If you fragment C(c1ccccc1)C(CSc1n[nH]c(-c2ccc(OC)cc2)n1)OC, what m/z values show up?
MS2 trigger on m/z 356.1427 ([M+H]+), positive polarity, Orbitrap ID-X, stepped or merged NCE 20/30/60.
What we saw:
- +++ (> 30 %): 91.0539	115.0539	117.0697	208.0539	324.1166
- ++ (5–30 %): 134.0598	220.0540	356.1426
- + (≤ 5 %): 59.9900	87.0008	133.0519	149.0707	149.0960	150.0785	193.0303
